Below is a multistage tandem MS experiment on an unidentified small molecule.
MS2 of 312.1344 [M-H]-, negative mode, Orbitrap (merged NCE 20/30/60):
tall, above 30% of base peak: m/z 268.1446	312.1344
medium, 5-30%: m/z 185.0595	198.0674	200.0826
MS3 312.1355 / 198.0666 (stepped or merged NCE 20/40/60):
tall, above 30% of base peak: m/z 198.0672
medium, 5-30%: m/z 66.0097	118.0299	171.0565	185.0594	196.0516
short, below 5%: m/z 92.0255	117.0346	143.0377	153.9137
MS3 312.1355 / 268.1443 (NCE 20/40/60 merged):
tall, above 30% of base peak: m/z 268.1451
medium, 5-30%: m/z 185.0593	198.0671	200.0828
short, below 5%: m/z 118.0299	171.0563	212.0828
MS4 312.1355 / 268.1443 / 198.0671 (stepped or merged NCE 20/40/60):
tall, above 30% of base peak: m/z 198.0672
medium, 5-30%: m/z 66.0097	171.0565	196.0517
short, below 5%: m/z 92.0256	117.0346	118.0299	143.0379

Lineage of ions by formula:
C17H18N3O3-, minus C6H10O2 gives C11H8N3O-
C17H18N3O3-, minus CO2 gives C16H18N3O-, minus C5H10 gives C11H8N3O-
Best-fit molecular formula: C17H19N3O3. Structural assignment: COc1ccc(-c2cc(N3CCCC(C(=O)O)C3)ncn2)cc1.
